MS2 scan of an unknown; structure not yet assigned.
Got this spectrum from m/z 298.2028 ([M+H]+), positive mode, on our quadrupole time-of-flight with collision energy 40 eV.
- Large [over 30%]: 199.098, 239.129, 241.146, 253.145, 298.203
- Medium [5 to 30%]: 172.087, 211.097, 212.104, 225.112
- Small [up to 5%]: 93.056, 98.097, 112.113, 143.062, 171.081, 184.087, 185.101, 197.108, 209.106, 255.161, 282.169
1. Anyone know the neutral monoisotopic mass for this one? 297.1953
2. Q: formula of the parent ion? C17H24N5+
3. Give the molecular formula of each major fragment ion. 253.145 C15H17N4+; 241.146 C14H17N4+; 239.129 C14H15N4+; 199.098 C11H11N4+; 172.087 C10H10N3+
4. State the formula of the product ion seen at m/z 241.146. C14H17N4+
5. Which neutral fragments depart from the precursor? C2H7N (dimethylamine or ethylamine) to 253.145
6. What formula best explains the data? C17H23N5
7. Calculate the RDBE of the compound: 9
8. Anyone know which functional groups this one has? tertiary amine; aniline nitrogen; benzene ring; pyrrolidine; pyrimidine
9. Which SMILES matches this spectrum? CN(C)CC1CCN(c2cc(Nc3ccccc3)ncn2)C1
